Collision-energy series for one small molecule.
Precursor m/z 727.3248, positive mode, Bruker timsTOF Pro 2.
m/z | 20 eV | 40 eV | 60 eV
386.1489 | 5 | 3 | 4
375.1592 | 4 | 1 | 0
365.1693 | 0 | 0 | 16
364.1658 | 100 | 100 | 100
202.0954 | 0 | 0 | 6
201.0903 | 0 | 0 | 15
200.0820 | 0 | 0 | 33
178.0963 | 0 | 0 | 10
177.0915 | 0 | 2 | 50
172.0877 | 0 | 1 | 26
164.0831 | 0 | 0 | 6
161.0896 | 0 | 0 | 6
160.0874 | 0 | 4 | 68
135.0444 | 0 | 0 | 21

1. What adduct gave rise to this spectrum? [2M+H]+
2. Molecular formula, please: C21H21N3O3
3. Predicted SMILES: CC1(C)Cc2cccc(OCC(=O)Nc3ccc(-n4cccn4)cc3)c2O1
4. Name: 2-[(2,2-dimethyl-2,3-dihydro-1-benzofuran-7-yl)oxy]-N-[4-(1H-pyrazol-1-yl)phenyl]acetamide
